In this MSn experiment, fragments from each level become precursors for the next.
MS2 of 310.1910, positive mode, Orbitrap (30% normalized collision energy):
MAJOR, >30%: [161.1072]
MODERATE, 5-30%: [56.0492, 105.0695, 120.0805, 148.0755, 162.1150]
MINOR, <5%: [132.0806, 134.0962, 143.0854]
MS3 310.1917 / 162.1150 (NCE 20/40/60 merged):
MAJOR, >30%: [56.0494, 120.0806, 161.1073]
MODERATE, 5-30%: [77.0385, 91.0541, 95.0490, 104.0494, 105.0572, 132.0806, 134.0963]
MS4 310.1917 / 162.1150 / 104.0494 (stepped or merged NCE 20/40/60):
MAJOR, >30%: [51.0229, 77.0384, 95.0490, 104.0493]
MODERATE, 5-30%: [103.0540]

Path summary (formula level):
C19H24N3O+, minus C9H10NO gives C10H14N2+, minus C3H8N gives C7H6N+
- Selected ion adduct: [M+H]+
- Top-ranked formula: C19H23N3O
- Annotated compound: N-(1-(4-METHOXYPHENYL)ETHYLIDENE)-4-PHENYL-1-PIPERAZINAMINE
- Give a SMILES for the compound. COc1ccc(C(C)=NN2CCN(c3ccccc3)CC2)cc1
